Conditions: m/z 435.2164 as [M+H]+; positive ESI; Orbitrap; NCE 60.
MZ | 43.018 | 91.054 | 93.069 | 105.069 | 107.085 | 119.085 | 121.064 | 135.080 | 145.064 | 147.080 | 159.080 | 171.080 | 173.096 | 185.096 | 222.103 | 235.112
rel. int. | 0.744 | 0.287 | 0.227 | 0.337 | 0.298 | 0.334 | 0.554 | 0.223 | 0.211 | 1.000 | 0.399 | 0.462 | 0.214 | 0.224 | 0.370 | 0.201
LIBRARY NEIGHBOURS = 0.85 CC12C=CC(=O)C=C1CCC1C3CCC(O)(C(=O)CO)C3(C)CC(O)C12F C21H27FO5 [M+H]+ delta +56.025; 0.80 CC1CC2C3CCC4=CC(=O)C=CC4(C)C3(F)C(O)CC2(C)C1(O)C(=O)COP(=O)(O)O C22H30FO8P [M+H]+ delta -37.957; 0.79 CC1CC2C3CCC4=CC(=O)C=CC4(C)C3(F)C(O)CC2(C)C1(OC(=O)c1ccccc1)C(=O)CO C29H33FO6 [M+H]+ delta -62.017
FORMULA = C24H31FO6
CLASS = Pregnane steroids
GROUPS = ester, ketone, alcohol, steroid-type tetracycle
NAME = Dexamethasone acetate
SMILES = CC(=O)OCC(=O)C1(O)C(C)CC2C3CCC4=CC(=O)C=CC4(C)C3(F)C(O)CC21C
